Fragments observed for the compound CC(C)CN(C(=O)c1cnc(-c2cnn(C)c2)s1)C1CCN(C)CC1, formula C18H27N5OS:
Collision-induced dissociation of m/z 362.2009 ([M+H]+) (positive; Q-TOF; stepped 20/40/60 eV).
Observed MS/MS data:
dominant (above 30% of base peak): 362.2013 [C18H28N5OS+],164.0282 [C7H6N3S+],98.0972 [C6H12N+]. intermediate (5-30%): 192.0231 [C8H6N3OS+]. minor (below 5%): 120.0565,70.0663 [C4H8N+].
CCS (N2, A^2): 194.3
